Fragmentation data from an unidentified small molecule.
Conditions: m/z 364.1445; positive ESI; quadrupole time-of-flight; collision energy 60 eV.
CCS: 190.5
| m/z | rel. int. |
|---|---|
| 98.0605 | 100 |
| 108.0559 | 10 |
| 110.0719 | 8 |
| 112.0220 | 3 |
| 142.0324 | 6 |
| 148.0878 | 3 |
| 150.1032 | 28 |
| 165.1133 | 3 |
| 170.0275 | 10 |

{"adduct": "[M+H]+", "formula": "C16H21N5O3S", "smiles": "COCc1nc(C)c(C(=O)NC2CCCN(c3ccn(C)n3)C2=O)s1", "name": "2-(methoxymethyl)-4-methyl-N-[1-(1-methyl-1H-pyrazol-3-yl)-2-oxopiperidin-3-yl]-1,3-thiazole-5-carboxamide"}
